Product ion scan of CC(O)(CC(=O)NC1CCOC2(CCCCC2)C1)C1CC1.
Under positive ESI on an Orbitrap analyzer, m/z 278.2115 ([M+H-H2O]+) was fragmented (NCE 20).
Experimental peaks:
Strong (30-100%) at m/z 278.2117 [C17H28NO2+]	196.1332 [C11H18NO2+]	126.0912 [C7H12NO+]	153.1274 [C10H17O+]	182.1177 [C10H16NO2+]	135.1168 [C10H15+].
Medium (5-30%) at m/z 83.0854 [C6H11+]	84.0807 [C5H10N+]	74.0600 [C3H8NO+]	55.0542 [C4H7+]	109.0647 [C7H9O+]	107.0855 [C8H11+]	93.0698 [C7H9+].
Weak (0-5%) at m/z 109.1012 [C8H13+]	71.0491 [C4H7O+]	67.0542 [C5H7+]	123.1168 [C9H15+]	205.1590	81.0699 [C6H9+]	123.0805 [C8H11O+].
